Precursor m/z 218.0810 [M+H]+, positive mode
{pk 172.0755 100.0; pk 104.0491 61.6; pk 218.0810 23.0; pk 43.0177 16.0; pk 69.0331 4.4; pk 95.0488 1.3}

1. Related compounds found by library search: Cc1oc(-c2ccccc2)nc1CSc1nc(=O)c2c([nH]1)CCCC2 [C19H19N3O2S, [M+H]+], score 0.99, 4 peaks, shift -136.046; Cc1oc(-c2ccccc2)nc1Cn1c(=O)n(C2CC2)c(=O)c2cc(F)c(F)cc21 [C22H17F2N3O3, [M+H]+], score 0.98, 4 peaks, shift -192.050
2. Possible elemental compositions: C10H13F2NS (+0.2 ppm), C12H11NO3 (-0.8 ppm), C7H12ClN5O (+3.2 ppm), C6H12N5O2P (+4.0 ppm)
3. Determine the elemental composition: C12H11NO3
4. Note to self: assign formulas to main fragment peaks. 172.0755 C11H10NO+, 43.0177 C2H3O+
5. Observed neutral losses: CH2O2 (formic acid (or H2O + CO)) to 172.0755
6. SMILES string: Cc1oc(-c2ccccc2)nc1CC(=O)O
7. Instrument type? Orbitrap ID-X
8. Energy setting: merged NCE 20/30/60
